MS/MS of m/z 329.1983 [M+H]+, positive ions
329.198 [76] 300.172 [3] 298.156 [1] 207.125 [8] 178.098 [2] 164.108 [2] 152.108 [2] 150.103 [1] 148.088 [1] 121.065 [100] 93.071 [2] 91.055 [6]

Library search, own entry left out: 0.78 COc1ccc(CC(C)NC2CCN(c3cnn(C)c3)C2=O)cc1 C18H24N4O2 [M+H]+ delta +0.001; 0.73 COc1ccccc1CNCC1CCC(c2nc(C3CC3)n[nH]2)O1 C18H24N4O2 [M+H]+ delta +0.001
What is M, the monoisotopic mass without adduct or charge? 328.1899
Candidate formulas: C18H24N4O2 (+3.3 ppm), C12H26F2N4O4 (-3.6 ppm), C15H28N4O2S (-6.9 ppm), C15H30F2O3S (+8.1 ppm); 27 CHNOPSFCl formulas within 10 ppm
Formula: C18H24N4O2
Product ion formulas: 207.125 C10H15N4O+; 121.065 C8H9O+; 91.055 C7H7+
Functional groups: amide, methoxy, secondary amine, benzene ring, pyrrolidine, pyrazole
Write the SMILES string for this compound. n1cc(C2CNCC2C(=O)N(C)Cc2ccccc2OC)cn1C
MS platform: Bruker timsTOF Pro 2
Energy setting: 20 eV
Collision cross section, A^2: 179.0
